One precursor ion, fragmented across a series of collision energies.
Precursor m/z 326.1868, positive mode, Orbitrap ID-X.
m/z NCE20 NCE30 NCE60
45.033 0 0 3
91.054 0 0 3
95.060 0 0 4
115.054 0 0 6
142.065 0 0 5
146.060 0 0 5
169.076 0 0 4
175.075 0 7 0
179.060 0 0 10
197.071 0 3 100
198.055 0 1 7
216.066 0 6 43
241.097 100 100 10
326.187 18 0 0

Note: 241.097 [C14H13N2O2+] is the top peak at low CE, replaced by 197.071 [C12H9N2O+] once the energy is high.
ADDUCT	[M+H]+
FRAGMENTS	241.097 C14H13N2O2+, 197.071 C12H9N2O+
FORMULA	C19H23N3O2
SMILES	CCN(CCNC(=O)c1ccc(-c2ccccc2)[nH]c1=O)C1CC1
